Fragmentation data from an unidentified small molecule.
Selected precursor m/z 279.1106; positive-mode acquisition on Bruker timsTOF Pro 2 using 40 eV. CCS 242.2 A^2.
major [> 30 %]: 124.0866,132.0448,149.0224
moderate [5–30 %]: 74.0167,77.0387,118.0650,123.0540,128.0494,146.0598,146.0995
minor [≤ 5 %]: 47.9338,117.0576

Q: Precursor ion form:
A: [M+Na]+
Q: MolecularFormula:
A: C15H16N2O2
Q: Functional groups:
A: amide, benzene ring
Q: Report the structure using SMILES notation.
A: Cc1cc(C(=O)N2c3ccccc3CCC2C)no1
